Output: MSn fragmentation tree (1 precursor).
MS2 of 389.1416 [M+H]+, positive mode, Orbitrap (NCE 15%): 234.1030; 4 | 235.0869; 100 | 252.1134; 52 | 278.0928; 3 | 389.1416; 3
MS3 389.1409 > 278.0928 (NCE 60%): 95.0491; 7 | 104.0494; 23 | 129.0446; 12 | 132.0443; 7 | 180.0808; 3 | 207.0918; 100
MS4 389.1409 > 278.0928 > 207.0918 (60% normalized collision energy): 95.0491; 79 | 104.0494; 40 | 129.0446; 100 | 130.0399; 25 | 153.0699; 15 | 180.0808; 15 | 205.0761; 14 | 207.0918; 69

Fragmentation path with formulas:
C22H18FN4O2+ -(C6H6FN)-> C16H12N3O2+ -(C2HNO2)-> C14H11N2+
Give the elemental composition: C22H17FN4O2. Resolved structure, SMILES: O=C(Nc1ccccc1F)NC1N=C(c2ccccc2)c2ccccc2NC1=O.
